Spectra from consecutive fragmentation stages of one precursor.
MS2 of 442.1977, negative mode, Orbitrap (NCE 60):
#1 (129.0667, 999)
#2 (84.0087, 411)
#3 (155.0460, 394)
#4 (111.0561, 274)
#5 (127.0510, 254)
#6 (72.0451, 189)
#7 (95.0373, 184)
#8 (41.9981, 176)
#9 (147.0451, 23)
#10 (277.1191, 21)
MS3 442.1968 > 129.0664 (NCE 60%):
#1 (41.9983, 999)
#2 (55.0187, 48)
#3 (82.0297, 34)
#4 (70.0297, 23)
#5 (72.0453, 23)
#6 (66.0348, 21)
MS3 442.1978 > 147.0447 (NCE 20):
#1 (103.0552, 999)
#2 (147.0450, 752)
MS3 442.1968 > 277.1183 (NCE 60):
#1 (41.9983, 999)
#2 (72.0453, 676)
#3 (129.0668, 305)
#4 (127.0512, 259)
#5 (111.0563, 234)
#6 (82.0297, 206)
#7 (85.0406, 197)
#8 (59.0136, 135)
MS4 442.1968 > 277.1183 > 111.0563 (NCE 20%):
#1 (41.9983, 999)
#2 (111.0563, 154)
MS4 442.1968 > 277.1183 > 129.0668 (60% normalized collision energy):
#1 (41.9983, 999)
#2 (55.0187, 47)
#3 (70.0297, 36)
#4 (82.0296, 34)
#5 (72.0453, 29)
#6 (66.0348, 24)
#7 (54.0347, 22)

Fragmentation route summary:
C23H28N3O6- -(C18H19NO4)-> C5H9N2O2-
C23H28N3O6- -(C14H21N3O4)-> C9H7O2-
C23H28N3O6- -(C9H11NO2)-> C14H17N2O4- -(C9H10O3)-> C5H7N2O-
C23H28N3O6- -(C9H11NO2)-> C14H17N2O4- -(C9H8O2)-> C5H9N2O2-
{"adduct": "[M-H]-", "formula": "C23H29N3O6", "smiles": "c1cccc(C(CC(=O)O)NC(=O)C2CC(O)CN2C(=O)C(c2cc(C)no2)C(C)C)c1", "name": "VHL Ligand 8"}
